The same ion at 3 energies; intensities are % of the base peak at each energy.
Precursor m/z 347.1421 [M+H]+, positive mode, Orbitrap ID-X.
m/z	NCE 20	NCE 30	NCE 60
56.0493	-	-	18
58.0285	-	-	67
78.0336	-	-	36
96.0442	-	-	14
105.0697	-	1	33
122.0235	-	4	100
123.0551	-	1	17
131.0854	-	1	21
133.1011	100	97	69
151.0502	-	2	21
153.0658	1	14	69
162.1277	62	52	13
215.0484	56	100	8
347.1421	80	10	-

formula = C18H22N2O3S
smiles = Cc1ccc(C)c(C(C)N(C)C(=O)c2ccc(S(C)(=O)=O)nc2)c1
